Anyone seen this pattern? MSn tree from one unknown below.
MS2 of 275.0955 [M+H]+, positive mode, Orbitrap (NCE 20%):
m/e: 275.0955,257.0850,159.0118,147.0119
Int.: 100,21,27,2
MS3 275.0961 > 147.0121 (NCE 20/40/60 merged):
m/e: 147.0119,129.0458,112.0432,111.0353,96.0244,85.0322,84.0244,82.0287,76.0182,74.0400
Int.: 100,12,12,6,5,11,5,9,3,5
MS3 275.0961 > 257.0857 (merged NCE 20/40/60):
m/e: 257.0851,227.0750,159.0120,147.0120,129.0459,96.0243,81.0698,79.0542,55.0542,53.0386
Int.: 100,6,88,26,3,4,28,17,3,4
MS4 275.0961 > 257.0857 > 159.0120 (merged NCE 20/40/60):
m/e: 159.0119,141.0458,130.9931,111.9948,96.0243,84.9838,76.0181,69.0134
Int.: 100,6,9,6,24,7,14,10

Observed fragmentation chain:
C12H17ClFN2O2+ -(C7H12O2)-> C5H5ClFN2+
C12H17ClFN2O2+ -(H2O)-> C12H15ClFN2O+ -(C6H10O)-> C6H5ClFN2+
formula	C12H16ClFN2O2
smiles	OC1(CCNc2c(F)cncc2Cl)CCOCC1
